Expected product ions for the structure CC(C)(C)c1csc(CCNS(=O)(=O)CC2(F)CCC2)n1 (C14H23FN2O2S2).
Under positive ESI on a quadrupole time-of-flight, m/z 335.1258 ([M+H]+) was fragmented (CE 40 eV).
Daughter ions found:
strong (>30%): 155.0766 [C8H13NS+] 168.0840 [C9H14NS+] 247.0567 [C9H15N2O2S2+]
medium (5-30%): 153.0602 [C8H11NS+] 154.0694 [C5H13FNOS+] 183.0955 [C9H15N2S+] 315.1191 [C14H23N2O2S2+]
weak (<5%): 65.0389 [C5H5+] 112.0225 [C2H7FNOS+] 140.0535 [C4H11FNOS+] 141.0616 231.0624 [C9H15N2OS2+] 335.1253 [C14H24FN2O2S2+]
